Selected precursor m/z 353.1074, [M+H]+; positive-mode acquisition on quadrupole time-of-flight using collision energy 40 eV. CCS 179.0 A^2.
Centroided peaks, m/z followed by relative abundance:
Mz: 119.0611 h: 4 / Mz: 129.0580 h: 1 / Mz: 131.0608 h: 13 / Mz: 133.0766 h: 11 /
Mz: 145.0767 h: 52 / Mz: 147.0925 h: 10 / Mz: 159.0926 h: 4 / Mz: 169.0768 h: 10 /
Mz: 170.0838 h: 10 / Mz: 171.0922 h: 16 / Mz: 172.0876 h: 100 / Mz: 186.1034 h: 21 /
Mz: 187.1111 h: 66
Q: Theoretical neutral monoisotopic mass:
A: 352.0994
Q: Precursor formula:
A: C18H17N4O2S+
Q: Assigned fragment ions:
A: 186.1034 C11H12N3+; 172.0876 C10H10N3+; 171.0922 C11H11N2+
Q: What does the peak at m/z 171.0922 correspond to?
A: C11H11N2+
Q: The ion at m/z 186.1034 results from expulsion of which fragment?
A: C7H5NO2S
Q: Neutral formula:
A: C18H16N4O2S
Q: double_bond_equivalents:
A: 13
Q: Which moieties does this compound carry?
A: aniline nitrogen, nitrile, sulfonamide, benzene ring, pyrazole
Q: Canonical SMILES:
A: n1(-c2ccccc2NS(=O)(=O)c2cccc(C#N)c2)nc(C)cc1C
